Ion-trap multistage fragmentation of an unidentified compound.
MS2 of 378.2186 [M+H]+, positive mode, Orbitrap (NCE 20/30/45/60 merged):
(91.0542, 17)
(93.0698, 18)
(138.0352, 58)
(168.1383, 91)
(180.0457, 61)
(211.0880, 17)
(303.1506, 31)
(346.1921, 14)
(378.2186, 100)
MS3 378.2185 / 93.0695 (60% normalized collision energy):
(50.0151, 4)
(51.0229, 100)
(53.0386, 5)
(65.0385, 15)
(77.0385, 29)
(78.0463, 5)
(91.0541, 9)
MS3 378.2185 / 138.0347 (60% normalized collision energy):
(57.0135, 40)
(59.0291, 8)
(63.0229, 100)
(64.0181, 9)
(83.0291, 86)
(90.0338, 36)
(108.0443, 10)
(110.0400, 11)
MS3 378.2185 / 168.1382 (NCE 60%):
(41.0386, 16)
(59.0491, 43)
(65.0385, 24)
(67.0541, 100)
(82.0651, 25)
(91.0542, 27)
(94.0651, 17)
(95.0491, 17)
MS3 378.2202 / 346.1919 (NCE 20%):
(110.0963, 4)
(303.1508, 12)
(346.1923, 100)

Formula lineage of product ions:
C20H29FN3O3+, minus C13H20FN3O3 gives C7H9+
C20H29FN3O3+, minus C13H24N2O2 gives C7H5FNO+
C20H29FN3O3+, minus C10H11FN2O2 gives C10H18NO+
C20H29FN3O3+, minus CH4O gives C19H25FN3O2+
{"formula": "C20H28FN3O3", "smiles": "COCCN1C2CCC1CC(N(C)C(=O)c1ccc(NC(C)=O)c(F)c1)C2"}
